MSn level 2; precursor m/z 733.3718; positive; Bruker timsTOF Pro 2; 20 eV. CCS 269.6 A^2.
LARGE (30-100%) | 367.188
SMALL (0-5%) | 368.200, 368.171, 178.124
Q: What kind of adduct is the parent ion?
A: [2M+H]+
Q: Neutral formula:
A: C19H22N6O2
Q: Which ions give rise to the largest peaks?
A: 367.188 C19H23N6O2+
Q: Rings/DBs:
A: 12
Q: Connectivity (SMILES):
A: Cc1ccnc(-c2noc(C3CCc4nnn(C5CCOCC5)c4C3)n2)c1
